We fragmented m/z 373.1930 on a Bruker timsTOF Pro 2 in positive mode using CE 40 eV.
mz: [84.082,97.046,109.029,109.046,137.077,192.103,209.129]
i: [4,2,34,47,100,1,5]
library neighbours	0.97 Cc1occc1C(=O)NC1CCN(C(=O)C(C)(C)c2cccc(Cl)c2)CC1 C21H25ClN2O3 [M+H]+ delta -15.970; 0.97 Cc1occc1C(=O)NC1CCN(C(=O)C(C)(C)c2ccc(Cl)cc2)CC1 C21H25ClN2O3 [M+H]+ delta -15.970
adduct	[M+H]+
formula	C21H25FN2O3
groups	amide; benzene ring; piperidine; furan; aryl fluoride
smiles	Cc1occc1C(=O)NC1CCN(C(=O)C(C)(C)c2cccc(F)c2)CC1
